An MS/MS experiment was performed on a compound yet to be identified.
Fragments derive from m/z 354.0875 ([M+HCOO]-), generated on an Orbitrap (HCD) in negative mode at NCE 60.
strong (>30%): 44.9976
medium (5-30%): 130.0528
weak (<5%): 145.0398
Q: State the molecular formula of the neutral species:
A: C12H15N5O3S
Q: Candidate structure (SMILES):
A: Cc1ccc(-n2cnnn2)c(S(=O)(=O)N2CCOCC2)c1
